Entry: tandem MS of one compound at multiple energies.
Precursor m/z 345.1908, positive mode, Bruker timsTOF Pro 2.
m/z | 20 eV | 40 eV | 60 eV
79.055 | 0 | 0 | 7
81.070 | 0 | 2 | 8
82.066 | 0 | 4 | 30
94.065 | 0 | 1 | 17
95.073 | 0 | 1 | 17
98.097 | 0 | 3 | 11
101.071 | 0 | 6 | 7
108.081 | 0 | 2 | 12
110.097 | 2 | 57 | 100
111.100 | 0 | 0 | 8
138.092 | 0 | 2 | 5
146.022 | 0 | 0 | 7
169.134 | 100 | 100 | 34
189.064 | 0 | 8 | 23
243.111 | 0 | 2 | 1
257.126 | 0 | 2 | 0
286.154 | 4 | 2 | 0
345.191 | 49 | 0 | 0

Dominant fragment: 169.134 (C9H17N2O+) at low energy, 110.097 (C7H12N+) at high energy.
Question: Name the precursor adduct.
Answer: [M+H]+
Question: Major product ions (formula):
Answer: 189.064 C8H8F3N2+, 169.134 C9H17N2O+, 110.097 C7H12N+, 108.081 C7H10N+, 98.097 C6H12N+, 94.065 C6H8N+, 82.066 C5H8N+
Question: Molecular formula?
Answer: C16H23F3N4O
Question: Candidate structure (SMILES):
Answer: CNC(=O)CN1CCC(CN(C)c2cc(C(F)(F)F)ccn2)CC1
